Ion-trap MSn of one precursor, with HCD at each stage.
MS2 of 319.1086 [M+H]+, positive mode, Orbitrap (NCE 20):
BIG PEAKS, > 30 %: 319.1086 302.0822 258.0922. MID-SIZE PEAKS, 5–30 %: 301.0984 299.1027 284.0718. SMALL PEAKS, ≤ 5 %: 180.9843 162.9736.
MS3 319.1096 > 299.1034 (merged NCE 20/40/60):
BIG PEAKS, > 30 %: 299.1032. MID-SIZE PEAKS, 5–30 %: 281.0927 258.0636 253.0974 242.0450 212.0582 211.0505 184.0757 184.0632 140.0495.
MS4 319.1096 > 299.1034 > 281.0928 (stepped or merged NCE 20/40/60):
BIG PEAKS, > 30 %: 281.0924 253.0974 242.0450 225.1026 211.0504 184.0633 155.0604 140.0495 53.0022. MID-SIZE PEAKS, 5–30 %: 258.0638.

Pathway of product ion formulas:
C16H16FN2O4+ -(FH)-> C16H15N2O4+ -(H2O)-> C16H13N2O3+
Q: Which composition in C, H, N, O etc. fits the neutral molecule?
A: C16H15FN2O4
Q: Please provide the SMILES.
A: Fc1cc2c(=O)c(C(=O)O)cn3c2c(c1C1(N)CC1)OCC3C
Q: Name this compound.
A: Pazufloxacin
